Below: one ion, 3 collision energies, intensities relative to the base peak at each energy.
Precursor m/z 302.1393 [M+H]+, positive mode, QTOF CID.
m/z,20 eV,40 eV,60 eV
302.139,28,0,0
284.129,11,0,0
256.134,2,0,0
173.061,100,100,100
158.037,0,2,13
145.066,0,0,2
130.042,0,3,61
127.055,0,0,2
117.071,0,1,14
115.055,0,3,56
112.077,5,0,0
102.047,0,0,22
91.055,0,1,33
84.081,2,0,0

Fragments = 284.129 C17H18NO3+, 173.061 C11H9O2+, 158.037 C10H6O2+, 130.042 C9H6O+, 117.071 C9H9+, 115.055 C9H7+, 102.047 C8H6+, 91.055 C7H7+
Formula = C17H19NO4
Smiles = CCc1ccc2occ(C(=O)N3CCCC(C(=O)O)C3)c2c1
